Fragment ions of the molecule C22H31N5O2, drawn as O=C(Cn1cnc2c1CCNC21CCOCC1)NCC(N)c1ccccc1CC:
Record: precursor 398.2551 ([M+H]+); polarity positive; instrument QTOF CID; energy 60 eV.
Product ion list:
# +++ (over 30%)
322.1931 [C20H24N3O+] / 205.1038 / 204.1141 [C11H14N3O+] / 192.1139 [C10H14N3O+] / 175.0885 [C10H11N2O+] / 148.0989 [C9H12N2+] / 147.0923 [C9H11N2+] / 135.0925 [C8H11N2+] / 133.0766 [C8H9N2+] / 132.0745 / 131.0835 / 118.0660 [C8H8N+]
Collision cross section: 199.7
